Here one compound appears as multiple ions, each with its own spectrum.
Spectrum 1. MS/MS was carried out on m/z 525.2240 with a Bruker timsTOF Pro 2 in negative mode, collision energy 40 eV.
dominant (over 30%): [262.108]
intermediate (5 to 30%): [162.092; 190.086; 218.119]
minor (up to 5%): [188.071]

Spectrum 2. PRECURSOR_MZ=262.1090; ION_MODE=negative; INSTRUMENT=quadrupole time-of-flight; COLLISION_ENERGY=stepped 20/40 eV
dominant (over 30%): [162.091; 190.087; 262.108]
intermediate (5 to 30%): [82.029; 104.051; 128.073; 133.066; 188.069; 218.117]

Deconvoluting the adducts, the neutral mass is 263.1156 from 525.2240 as [2M-H]-; 263.1163 from 262.1090 as [M-H]-.
Deduce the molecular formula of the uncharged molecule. C14H17NO4. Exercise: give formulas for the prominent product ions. from the [2M-H]- precursor, 262.108 C14H16NO4-; 218.119 C13H16NO2-; 190.086 C11H12NO2-; 188.071 C11H10NO2-; 162.092 C10H12NO-. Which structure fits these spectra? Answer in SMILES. CCOC1CC1C(=O)NCc1cccc(C(=O)O)c1.
